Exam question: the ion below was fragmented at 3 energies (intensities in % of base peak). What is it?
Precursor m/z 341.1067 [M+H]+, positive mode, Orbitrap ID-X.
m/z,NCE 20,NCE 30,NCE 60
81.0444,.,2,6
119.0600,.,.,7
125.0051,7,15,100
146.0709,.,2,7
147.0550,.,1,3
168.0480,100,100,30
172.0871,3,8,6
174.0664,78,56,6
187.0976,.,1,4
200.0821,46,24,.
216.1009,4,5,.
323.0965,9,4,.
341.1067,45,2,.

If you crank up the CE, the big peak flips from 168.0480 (C8H10NOS+) to 125.0051 (C6H5OS+).
- Which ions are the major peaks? 200.0821 C11H10N3O+, 174.0664 C9H8N3O+, 168.0480 C8H10NOS+, 125.0051 C6H5OS+
- Empirical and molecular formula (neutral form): C17H16N4O2S
- Please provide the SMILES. Cc1csc(C(=O)NCCn2ccn3nc(-c4ccco4)cc23)c1
